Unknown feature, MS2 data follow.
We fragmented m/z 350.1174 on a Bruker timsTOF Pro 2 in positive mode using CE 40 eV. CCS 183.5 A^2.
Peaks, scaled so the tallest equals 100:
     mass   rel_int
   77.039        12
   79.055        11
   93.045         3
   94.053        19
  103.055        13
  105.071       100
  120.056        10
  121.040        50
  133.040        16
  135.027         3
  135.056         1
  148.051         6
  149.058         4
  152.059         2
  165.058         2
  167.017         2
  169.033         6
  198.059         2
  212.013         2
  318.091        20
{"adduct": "[M+H]+", "formula": "C16H19N3O4S", "smiles": "n1[nH]c(C(=O)OC)cc1C1CN(S(=O)(=O)c2ccccc2CC)C1", "name": "methyl 3-[1-(2-ethylbenzenesulfonyl)azetidin-3-yl]-1H-pyrazole-5-carboxylate"}
